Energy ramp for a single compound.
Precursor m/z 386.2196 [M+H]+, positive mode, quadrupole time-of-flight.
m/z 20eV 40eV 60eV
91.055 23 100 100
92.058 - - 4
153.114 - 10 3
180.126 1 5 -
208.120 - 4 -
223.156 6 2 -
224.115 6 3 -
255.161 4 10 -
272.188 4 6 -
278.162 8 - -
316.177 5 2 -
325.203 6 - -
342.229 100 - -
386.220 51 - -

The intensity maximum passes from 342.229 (C19H28N5O+) at low energy to 91.055 (C7H7+) at high energy.
- Which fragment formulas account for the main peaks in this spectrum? 342.229 C19H28N5O+; 255.161 C15H19N4+; 91.055 C7H7+
- Composition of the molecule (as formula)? C20H27N5O3
- Give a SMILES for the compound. C(CC)C(=O)N1CCC(c2n[nH]c(CNC(=O)OCc3ccccc3)n2)CC1
